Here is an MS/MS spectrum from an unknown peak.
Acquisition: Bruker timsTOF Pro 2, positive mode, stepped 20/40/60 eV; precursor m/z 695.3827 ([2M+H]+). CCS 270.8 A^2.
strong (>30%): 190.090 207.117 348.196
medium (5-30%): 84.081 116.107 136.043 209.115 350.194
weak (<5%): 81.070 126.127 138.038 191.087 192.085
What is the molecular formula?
C15H29N3O4S
Structure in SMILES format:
CCCS(=O)(=O)N1CCC(NC(=O)NC2CCC(O)CC2)CC1
